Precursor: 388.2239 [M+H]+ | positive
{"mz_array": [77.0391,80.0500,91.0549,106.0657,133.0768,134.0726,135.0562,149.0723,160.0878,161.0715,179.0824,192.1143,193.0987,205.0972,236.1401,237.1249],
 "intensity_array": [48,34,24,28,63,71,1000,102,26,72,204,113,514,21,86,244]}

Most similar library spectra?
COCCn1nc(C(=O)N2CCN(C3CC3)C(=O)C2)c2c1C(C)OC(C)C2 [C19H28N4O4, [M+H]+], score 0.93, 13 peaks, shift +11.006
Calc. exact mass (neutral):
387.2158
Q: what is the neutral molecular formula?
C21H29N3O4
Formula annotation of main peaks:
237.1249 C12H17N2O3+, 236.1401 C12H18N3O2+, 193.0987 C10H13N2O2+, 192.1143 C10H14N3O+, 179.0824 C9H11N2O2+, 161.0715 C9H9N2O+, 149.0723 C8H9N2O+, 135.0562 C7H7N2O+
Tentative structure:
COCCn1nc(C(=O)NCCOc2ccccc2C)c2c1C(C)OC(C)C2
Instrument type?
Bruker timsTOF Pro 2
Which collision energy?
60 eV
Collision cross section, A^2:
196.5
